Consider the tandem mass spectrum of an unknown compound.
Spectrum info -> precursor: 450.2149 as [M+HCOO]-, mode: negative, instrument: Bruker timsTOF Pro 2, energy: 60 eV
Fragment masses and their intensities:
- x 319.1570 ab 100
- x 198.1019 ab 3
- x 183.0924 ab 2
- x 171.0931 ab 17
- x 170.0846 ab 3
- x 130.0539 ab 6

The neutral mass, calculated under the [M+HCOO]- assumption, is 450.2149 - 44.9982 = 405.2167 Da.
Candidates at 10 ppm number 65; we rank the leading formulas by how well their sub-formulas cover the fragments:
C23H27N5O2 +0.5 ppm, 100%
C20H28FN5O3 -2.3 ppm, 100%
C21H32N3O3P -3.5 ppm, 100%
C22H32ClN3O2 -4.0 ppm, 100%
Result: C23H27N5O2 (+0.5 ppm, RDBE 13). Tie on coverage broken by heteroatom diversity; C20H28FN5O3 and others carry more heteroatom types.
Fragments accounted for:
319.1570 C19H19N4O-, loss of C5H9NO3
198.1019 C12H12N3-, loss of C12H16N2O4
171.0931 C11H11N2-, loss of C13H17N3O4
130.0539 C8H6N2-, loss of C16H22N3O4
Which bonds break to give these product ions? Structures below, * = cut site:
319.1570 *Nc1cccc(C(=O)N2CCCC(c3nc4ccccc4n3*)C2)c1
198.1019 *N1CCCC(c2nc3ccccc3n2*)C1
171.0931 *C(*)c1nc2ccccc2n1C(C)C
All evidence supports C23H27N5O2 with the connectivity c12ccccc1nc(C1CCCN(C(=O)c3cccc(NC(N)=O)c3)C1)n2C(C)C.
